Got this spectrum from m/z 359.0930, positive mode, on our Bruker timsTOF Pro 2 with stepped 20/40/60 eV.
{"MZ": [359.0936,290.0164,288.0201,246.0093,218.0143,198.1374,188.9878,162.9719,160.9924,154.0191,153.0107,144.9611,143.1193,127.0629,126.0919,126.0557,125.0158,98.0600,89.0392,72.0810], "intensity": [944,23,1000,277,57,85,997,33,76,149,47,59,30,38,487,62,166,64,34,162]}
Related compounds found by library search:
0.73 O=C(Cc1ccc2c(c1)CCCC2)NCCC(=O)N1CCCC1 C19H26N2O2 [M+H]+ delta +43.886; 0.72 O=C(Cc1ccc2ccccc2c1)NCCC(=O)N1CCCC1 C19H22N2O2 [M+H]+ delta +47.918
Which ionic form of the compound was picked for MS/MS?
[M+H]+
Possible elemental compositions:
C19H15FO6 (+1.3 ppm), C16H20Cl2N2O3 (+1.7 ppm), C14H16ClF5N2O (-3.9 ppm), C13H19ClF3N2O2P (+9.1 ppm); 128 CHNOPSFCl formulas within 10 ppm
Suggest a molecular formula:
C16H20Cl2N2O3
Structure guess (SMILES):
CC(Oc1ccc(Cl)cc1Cl)C(=O)NCCC(=O)N1CCCC1
